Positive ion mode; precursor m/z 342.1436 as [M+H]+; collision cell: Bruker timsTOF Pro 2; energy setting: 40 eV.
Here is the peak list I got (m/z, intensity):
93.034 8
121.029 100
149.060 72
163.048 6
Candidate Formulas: C15H23ClF3NO2 (-1.8 ppm), C16H18F3N3O2 (+3.6 ppm), C14H29ClNO2PS (+5.3 ppm), C15H20FN3O5 (-7.0 ppm), C17H24ClNO4 (-9.0 ppm); 54 CHNOPSFCl formulas within 10 ppm
Formula: C16H18F3N3O2
Smiles: CCOc1ccc(C(=O)N(C)Cc2nccn2CC(F)(F)F)cc1
